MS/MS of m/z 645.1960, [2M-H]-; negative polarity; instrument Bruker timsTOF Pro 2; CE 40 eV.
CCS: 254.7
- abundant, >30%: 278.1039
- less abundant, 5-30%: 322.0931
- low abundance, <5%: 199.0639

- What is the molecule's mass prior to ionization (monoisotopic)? 323.1018
- Determine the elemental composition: C16H13N5O3
- Major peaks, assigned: 322.0931 C16H12N5O3-, 199.0639 C10H7N4O-
- What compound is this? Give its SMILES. Cc1nc(-c2cccc(NC(=O)c3ccc(C(=O)O)nc3)c2)n[nH]1
